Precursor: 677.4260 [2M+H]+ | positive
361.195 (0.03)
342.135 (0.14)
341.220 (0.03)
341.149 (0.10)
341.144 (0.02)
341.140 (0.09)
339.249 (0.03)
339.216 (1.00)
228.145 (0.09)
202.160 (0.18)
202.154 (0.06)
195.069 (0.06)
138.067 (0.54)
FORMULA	C20H26N4O
FRAGMENTS	339.216 C20H27N4O+, 202.160 C14H20N+, 138.067 C6H8N3O+
SMILES	Nc1c(C(=O)N2CCCC2C2CCCc3ccccc32)c(C)nn1C
NAME	1,3-dimethyl-4-[2-(1,2,3,4-tetrahydronaphthalen-1-yl)pyrrolidine-1-carbonyl]-1H-pyrazol-5-amine
INSTRUMENT	Bruker timsTOF Pro 2
COLLISION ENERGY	60 eV
CCS	251.8
